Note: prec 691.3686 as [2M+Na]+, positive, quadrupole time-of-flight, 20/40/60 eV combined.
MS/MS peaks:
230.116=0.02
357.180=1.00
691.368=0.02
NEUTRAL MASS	334.1893
FORMULA	C18H26N2O4
SMILES	COc1ccc(OC)c(C2CCCN2C(=O)NCC2CCCO2)c1
